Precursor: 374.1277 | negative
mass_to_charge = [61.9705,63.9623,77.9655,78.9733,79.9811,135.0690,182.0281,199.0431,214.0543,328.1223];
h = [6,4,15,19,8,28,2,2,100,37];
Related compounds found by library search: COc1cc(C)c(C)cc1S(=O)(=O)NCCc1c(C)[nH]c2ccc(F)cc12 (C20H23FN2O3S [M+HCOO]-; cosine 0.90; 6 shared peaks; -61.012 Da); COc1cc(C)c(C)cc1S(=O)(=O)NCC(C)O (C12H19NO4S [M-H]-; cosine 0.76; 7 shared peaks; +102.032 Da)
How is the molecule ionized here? [M+HCOO]-
Molecular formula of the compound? C15H23NO5S
Deduced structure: O=S(=O)(NCC1(O)CCOCC1)c1cc(C)c(C)cc1OC
Instrument: Orbitrap ID-X, MSn scans merged into one pseudo-MS2
Which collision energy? NCE 20/40/45/60 merged
